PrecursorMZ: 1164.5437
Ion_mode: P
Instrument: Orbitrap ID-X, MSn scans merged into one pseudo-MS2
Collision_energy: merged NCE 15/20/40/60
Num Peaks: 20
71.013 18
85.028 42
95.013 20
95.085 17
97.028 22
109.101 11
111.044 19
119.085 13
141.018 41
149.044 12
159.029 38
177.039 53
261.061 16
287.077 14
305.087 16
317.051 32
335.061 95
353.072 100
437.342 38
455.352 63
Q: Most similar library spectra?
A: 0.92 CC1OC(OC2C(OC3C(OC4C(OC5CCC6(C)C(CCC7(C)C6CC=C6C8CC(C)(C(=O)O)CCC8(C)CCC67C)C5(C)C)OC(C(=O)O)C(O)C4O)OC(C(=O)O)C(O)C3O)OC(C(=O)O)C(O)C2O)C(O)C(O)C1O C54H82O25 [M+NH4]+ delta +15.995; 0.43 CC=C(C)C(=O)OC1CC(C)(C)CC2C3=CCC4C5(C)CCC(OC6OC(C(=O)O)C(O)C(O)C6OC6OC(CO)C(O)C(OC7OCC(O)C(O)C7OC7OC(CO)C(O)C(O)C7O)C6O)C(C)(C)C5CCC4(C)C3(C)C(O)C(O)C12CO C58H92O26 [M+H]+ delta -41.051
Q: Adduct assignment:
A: [M+NH4]+
Q: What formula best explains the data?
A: C54H82O26
Q: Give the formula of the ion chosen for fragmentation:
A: C54H86NO26+
Q: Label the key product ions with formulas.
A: 455.352 C30H47O3+; 437.342 C30H45O2+; 261.061 C10H13O8+; 111.044 C6H7O2+; 97.028 C5H5O2+; 95.013 C5H3O2+; 85.028 C4H5O2+; 71.013 C3H3O2+
Q: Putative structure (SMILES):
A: CC1OC(OC2C(OC3C(OC4C(OC5CCC6(C)C(CCC7(C)C6CC=C6C8CC(C)(C(=O)O)CCC8(C)CCC67C)C5(C)CO)OC(C(=O)O)C(O)C4O)OC(C(=O)O)C(O)C3O)OC(C(=O)O)C(O)C2O)C(O)C(O)C1O
